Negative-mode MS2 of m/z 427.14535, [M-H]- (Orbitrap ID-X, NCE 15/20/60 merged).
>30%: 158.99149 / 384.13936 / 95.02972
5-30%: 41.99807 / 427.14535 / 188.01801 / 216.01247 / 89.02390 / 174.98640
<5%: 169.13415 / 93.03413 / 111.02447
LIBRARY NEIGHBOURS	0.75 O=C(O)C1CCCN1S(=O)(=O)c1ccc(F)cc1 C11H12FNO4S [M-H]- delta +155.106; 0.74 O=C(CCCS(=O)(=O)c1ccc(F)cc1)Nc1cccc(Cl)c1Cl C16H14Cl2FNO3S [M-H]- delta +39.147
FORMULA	C18H25FN4O5S
RDBE	8
SMILES	NC(=O)N1CCCC(CNC(=O)C2CC(O)CN2S(=O)(=O)c2ccc(F)cc2)C1
